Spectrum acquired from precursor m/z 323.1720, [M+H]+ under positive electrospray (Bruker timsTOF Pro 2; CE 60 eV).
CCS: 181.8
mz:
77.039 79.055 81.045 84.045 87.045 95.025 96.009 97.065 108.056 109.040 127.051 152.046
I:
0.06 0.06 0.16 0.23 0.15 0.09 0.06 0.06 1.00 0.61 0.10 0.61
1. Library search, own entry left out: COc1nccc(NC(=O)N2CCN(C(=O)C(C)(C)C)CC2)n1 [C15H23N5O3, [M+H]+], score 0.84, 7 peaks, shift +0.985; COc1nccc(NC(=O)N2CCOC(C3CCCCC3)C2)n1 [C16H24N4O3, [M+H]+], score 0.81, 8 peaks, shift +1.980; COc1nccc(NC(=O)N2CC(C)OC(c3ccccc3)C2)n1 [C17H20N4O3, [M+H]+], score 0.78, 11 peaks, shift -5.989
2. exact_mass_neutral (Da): 322.1641
3. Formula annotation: C15H22N4O4
4. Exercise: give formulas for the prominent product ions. 152.046 C6H6N3O2+; 109.040 C5H5N2O+; 108.056 C5H6N3+; 84.045 C4H6NO+; 81.045 C4H5N2+
5. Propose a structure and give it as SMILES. C12(CCOCC1)CN(C(=O)Nc1ccnc(OC)n1)CC(C)O2
